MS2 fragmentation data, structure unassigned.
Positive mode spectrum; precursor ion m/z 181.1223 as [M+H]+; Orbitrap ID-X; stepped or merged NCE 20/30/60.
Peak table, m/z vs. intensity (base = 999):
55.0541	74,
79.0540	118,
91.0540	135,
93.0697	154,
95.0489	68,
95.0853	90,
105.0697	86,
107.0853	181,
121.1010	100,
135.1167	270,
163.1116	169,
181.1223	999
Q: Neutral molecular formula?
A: C11H16O2
Q: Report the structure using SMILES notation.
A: CC1(C)CCCC2(C)OC(=O)C=C12
Q: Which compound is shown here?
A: Dihydroactinidiolide
Q: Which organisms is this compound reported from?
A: Nicotiana tabacum, Vitis vinifera, Centipeda minima, among others
